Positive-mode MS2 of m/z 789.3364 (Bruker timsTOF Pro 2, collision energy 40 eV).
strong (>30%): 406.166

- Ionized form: [2M+Na]+
- State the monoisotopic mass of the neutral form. 383.1758
- What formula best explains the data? C20H22FN5O2
